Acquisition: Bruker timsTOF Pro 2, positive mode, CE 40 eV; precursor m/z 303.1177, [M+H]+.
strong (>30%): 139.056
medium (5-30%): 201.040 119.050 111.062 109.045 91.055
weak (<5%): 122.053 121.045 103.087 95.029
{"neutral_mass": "302.1100", "formula": "C13H19FN2O3S", "smiles": "CCC(NC(C)c1ccc(S(C)(=O)=O)c(F)c1)C(N)=O", "name": "2-{[1-(3-fluoro-4-methanesulfonylphenyl)ethyl]amino}butanamide"}
